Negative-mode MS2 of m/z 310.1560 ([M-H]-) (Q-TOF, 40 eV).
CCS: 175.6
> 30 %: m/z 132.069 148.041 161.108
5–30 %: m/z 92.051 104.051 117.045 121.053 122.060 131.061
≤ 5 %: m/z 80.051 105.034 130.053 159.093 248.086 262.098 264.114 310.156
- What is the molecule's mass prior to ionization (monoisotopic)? 311.1634
- Which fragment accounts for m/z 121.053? C7H7NO-
- Which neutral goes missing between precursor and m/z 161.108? C8H7NO2
- Write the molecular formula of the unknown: C18H21N3O2
- Known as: 3-(4-ethyl-1,2,3,4-tetrahydroquinoxaline-1-carbonyl)-4,6-dimethyl-1,2-dihydropyridin-2-one
- Best-matching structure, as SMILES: O=C(c1c(C)cc(C)[nH]c1=O)N1CCN(CC)c2ccccc21
